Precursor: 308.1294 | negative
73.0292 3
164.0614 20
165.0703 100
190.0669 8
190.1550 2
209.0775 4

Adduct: [M-H]-
Neutral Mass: 309.1365
Candidate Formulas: C19H19NO3 (+0.6 ppm), C9H17F2N7O3 (+1.9 ppm), C14H20ClN5O (+3.4 ppm), C11H20FN3O6 (+9.9 ppm); 33 CHNOPSFCl formulas within 10 ppm
Formula: C19H19NO3
Fragments: 190.0669 C14H8N-, 165.0703 C13H9-, 164.0614 C13H8-
Rdbe: 11
Groups: carboxylic acid; amide; benzene ring
Smiles: c1cc2c(cc1C(=O)NC(C)C(C)C(=O)O)Cc1ccccc1-2
Instrument: Bruker timsTOF Pro 2
Collision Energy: 60 eV
Ccs: 183.3
